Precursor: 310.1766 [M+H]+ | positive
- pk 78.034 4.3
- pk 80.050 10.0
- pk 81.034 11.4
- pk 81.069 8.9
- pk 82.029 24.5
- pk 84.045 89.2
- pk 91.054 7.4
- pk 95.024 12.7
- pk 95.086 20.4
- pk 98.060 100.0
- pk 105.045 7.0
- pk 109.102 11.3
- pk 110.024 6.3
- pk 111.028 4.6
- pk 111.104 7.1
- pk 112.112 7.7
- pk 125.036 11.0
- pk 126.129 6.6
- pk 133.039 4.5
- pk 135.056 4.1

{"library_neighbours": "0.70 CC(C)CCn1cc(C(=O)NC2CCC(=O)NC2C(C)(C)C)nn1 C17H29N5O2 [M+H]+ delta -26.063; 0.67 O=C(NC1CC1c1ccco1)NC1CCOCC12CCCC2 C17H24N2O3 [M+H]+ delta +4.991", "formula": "C15H23N3O4", "precursor_ion": "C15H24N3O4+", "fragments": "125.036 C5H5N2O2+; 109.102 C8H13+; 98.060 C5H8NO+; 95.086 C7H11+; 95.024 C4H3N2O+; 84.045 C4H6NO+; 82.029 C4H4NO+; 81.034 C5H5O+", "rdbe": "6", "smiles": "COCc1nocc1C(=O)NC1CCC(=O)NC1C(C)(C)C", "instrument": "Bruker timsTOF Pro 2", "collision_energy": "60 eV", "ccs": "174.8"}
